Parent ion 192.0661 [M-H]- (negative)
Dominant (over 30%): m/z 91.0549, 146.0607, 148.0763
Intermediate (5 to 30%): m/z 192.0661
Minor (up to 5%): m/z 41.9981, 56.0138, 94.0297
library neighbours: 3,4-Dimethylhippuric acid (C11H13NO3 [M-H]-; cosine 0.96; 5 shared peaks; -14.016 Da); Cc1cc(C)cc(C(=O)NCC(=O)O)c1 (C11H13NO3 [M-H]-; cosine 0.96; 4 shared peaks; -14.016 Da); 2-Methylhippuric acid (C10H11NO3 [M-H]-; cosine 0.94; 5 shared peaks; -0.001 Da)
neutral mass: 193.0739
formula: C10H11NO3
diagnostic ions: 41.9981 = cyanate
class: Carboxylic acids and derivatives
name: 3-Methylhippuric acid
smiles: Cc1cccc(C(=O)NCC(=O)O)c1
instrument: Orbitrap ID-X
collision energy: 30% (normalized)
